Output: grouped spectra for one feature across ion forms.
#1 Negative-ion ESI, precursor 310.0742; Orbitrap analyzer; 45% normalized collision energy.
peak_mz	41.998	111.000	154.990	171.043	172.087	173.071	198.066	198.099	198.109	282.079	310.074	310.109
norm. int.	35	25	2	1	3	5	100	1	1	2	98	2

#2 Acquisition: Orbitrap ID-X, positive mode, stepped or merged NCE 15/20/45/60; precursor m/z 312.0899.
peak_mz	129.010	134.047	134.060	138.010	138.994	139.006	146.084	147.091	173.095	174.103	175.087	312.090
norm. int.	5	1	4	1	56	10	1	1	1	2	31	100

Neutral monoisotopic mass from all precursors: 311.0815 from 310.0742 as [M-H]-; 311.0826 from 312.0899 as [M+H]+.
- Molecular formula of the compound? C17H14ClN3O
- Identify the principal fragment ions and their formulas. from the [M+H]+ precursor, 138.994 C7H4ClO+
- Any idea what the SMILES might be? Cc1nc2ccc(NC(=O)c3ccc(Cl)cc3)cc2nc1C
